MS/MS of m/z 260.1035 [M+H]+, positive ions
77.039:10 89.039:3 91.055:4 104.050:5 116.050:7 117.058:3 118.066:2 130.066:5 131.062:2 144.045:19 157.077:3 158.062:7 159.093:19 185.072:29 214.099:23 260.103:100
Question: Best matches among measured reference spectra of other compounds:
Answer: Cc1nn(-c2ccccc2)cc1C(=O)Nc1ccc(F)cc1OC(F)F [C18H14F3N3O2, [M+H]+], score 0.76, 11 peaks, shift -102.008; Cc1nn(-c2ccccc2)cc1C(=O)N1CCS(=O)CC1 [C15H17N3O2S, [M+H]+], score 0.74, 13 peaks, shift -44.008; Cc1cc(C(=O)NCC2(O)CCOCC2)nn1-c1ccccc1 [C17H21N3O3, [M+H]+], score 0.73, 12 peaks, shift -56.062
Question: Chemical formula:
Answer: C13H13N3O3
Question: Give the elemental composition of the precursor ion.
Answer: C13H14N3O3+
Question: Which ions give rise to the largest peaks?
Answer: 214.099 C12H12N3O+, 185.072 C11H9N2O+, 159.093 C10H11N2+, 77.039 C6H5+
Question: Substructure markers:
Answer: 77.039 = phenyl
Question: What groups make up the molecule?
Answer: carboxylic acid; amide; benzene ring; pyrazole
Question: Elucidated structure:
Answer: Cc1nn(-c2ccccc2)cc1C(=O)NCC(=O)O
Question: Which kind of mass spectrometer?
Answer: Bruker timsTOF Pro 2
Question: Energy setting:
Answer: stepped 20/40/60 eV
Question: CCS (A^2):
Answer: 163.6
